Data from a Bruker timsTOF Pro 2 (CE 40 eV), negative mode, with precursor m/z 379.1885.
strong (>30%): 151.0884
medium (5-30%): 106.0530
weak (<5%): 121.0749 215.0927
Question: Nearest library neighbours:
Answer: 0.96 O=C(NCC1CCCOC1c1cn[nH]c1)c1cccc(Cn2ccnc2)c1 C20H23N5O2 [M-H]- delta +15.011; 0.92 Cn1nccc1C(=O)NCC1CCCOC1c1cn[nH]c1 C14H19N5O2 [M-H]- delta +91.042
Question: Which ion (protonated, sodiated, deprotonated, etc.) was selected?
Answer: [M-H]-
Question: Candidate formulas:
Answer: C16H29FN2O7 (-0.3 ppm), C20H24N6O2 (-0.8 ppm), C19H28F4O3 (-4.4 ppm); 63 CHNOPSFCl formulas within 10 ppm
Question: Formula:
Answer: C20H24N6O2
Question: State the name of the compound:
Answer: rac-5-ethyl-N-{[(2R,3S)-2-(1H-pyrazol-4-yl)oxan-3-yl]methyl}-1-(pyridin-2-yl)-1H-pyrazole-4-carboxamide
Question: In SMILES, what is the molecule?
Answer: CCc1c(C(=O)NCC2CCCOC2c2cn[nH]c2)cnn1-c1ccccn1
